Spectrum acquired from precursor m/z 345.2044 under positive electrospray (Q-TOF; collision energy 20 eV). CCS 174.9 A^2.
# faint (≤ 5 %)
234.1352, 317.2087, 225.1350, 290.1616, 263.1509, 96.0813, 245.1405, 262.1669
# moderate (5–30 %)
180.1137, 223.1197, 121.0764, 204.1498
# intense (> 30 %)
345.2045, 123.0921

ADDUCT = [M+H]+
FORMULA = C17H24N6O2
SMILES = CCc1ncc(CNC2CCCCN(Cc3nc(C)no3)C2=O)cn1
